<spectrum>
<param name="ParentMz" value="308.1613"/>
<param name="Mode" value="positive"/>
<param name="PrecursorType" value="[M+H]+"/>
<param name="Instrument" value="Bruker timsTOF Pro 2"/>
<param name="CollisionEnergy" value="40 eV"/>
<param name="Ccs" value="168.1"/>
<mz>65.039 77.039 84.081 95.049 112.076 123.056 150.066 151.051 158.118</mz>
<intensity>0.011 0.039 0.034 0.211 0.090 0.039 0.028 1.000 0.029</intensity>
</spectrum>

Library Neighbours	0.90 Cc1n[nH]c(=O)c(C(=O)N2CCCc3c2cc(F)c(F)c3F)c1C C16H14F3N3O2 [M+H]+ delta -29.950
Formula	C15H21N3O4
Smiles	C1CCN(C(=O)c2c(C)c(C)n[nH]c2=O)CC1C(=O)OCC
